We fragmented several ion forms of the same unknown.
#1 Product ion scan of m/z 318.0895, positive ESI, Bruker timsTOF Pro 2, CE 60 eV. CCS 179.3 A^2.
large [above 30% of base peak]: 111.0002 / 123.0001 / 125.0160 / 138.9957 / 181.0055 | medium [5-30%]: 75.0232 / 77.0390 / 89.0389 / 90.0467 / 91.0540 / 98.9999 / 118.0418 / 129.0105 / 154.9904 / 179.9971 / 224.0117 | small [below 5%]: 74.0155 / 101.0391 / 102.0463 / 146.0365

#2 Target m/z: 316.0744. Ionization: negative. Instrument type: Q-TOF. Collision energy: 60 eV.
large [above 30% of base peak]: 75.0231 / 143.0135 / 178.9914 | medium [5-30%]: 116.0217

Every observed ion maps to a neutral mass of 317.0822 from 318.0895 as [M+H]+; 317.0817 from 316.0744 as [M-H]-.
- Chemical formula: C17H16ClNO3
- Top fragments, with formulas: from the [M-H]- precursor, 178.9914 C9H4ClO2-; 143.0135 C9H3O2-
- Suggested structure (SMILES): O=C(NC(C1CC1)C1CC1)c1cc(=O)c2cc(Cl)ccc2o1
- Any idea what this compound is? 6-chloro-N-(dicyclopropylmethyl)-4-oxo-4H-chromene-2-carboxamide
